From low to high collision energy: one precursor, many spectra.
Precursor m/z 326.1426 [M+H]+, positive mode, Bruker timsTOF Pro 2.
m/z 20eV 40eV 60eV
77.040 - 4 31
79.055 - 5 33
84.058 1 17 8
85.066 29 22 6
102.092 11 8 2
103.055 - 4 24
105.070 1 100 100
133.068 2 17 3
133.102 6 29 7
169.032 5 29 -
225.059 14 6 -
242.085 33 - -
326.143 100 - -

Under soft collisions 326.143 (C16H24NO4S+) leads; under hard collisions 105.070 (C8H9+) leads.
formula: C16H23NO4S
smiles: Cc1ccc(S(=O)(=O)C(C)C(=O)NCC2CCCO2)cc1C
